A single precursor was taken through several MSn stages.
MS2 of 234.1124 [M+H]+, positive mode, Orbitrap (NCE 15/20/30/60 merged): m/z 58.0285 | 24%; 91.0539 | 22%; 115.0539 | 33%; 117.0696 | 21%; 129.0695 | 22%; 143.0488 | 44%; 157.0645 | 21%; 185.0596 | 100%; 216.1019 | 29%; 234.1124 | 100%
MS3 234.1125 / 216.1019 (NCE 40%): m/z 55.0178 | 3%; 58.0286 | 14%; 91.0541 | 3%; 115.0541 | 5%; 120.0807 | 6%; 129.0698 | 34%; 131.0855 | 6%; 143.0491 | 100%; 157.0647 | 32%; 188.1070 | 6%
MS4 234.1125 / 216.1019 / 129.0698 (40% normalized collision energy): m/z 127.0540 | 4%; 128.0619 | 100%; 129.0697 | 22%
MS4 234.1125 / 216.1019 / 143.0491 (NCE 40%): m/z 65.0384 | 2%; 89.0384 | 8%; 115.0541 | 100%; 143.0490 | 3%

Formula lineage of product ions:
C13H16NO3+, minus H2O gives C13H14NO2+, minus C3H5NO2 gives C10H9+
C13H16NO3+, minus H2O gives C13H14NO2+, minus C3H7NO gives C10H7O+
Formula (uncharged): C13H15NO3
Any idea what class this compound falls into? Organoheterocyclic compounds / Piperidines
Chemical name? 1-methyl-6-oxo-2-phenylpiperidine-3-carboxylic acid
Inferred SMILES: C1CC(C(=O)O)C(c2ccccc2)N(C)C1=O
